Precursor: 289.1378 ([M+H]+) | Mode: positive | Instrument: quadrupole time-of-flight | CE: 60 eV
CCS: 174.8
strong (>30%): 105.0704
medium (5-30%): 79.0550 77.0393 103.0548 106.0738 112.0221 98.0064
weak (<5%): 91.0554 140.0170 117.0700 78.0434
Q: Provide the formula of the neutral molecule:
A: C16H20N2OS
Q: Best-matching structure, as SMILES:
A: CCC(NC(=O)CCc1nccs1)c1ccc(C)cc1
